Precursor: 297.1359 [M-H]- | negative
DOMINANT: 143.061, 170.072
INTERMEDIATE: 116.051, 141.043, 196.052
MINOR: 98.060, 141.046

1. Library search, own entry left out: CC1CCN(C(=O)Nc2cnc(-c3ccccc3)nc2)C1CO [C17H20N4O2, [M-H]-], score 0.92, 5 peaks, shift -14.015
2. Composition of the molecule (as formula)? C16H18N4O2
3. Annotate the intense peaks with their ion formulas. 196.052 C11H6N3O-; 170.072 C10H8N3-
4. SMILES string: O=C(Nc1cnc(-c2ccccc2)nc1)N1CCC(CO)C1
5. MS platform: Bruker timsTOF Pro 2
6. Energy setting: 60 eV
7. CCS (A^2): 174.7
